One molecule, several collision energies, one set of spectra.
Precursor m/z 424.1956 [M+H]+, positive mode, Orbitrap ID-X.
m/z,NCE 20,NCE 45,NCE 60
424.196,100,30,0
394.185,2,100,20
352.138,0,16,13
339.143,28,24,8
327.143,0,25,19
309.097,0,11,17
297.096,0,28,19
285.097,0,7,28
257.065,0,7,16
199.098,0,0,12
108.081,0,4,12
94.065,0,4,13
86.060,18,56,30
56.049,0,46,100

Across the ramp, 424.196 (C20H25F3N5O2+) is the base peak at the low end and 56.049 (C3H6N+) at the high end.
Fragment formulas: 394.185 C19H23F3N5O+, 352.138 C16H17F3N5O+, 339.143 C16H18F3N4O+, 327.143 C15H18F3N4O+, 309.097 C14H12F3N4O+, 297.096 C13H12F3N4O+, 285.097 C12H12F3N4O+, 257.065 C10H8F3N4O+. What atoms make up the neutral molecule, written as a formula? C20H24F3N5O2. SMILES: CC(C)n1nc(-c2cnc(N)c(OC(F)(F)F)c2)cc1C1C2CN(C3COC3)CC21. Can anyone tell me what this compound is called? DLK-IN-1.
